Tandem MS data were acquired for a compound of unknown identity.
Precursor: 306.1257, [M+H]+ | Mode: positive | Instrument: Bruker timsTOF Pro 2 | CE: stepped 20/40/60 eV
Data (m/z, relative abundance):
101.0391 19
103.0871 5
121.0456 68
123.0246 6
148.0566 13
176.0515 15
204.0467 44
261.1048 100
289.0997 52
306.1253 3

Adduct [M+H]+ -> M = 306.1257 - 1.0073 = 305.1184 Da
The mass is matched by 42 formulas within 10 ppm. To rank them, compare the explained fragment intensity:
C15H16FN3O3 +2.8 ppm, 100%
C7H18ClF2N7O2 +1.9 ppm, 88%
C16H20NO3P +1.1 ppm, 53%
Result: C15H16FN3O3 explains the most MS/MS signal at +2.8 ppm, RDBE 9.
Identify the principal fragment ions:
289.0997 C15H14FN2O3+, loss of ammonia (H3N)
261.1048 C14H14FN2O2+, loss of formamide (or NH3 + CO) (CH3NO)
204.0467 C11H7FNO2+, loss of C4H10N2O
176.0515 C10H7FNO+, loss of C5H10N2O2
148.0566 C9H7FN+, loss of C6H10N2O3
In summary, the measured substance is CCN(CC(N)=O)C(=O)Cc1coc(-c2ccc(F)cc2)n1, of composition C15H16FN3O3.
